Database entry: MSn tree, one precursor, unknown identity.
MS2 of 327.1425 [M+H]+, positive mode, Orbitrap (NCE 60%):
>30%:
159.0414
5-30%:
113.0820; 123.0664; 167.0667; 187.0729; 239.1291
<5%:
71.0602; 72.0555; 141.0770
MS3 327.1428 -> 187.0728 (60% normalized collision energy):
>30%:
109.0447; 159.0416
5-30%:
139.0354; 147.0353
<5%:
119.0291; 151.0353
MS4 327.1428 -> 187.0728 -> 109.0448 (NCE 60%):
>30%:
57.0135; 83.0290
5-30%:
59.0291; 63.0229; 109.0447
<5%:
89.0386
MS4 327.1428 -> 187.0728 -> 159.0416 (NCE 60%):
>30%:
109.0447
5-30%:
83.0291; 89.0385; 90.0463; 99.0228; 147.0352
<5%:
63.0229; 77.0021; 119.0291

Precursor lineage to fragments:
C15H18F3N4O+ -(C5H8N4O)-> C10H10F3+ -(C3H4F2)-> C7H6F+
C15H18F3N4O+ -(C5H8N4O)-> C10H10F3+ -(C2H4)-> C8H6F3+
Formula	C15H17F3N4O
Smiles	FC(F)(F)c1cccc(C(C)(C)C(=O)Nc2nc(C)n(C)n2)c1
